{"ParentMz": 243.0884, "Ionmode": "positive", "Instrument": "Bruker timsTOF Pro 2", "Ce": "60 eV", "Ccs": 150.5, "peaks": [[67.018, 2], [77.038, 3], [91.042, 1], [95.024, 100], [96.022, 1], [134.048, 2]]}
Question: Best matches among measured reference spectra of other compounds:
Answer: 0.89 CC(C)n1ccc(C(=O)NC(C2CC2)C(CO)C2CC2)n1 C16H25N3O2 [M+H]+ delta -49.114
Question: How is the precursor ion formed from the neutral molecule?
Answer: [M+H]+
Question: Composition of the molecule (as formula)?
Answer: C12H10N4O2
Question: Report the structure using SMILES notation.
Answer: COc1ccccc1-c1noc(-c2ccn[nH]2)n1
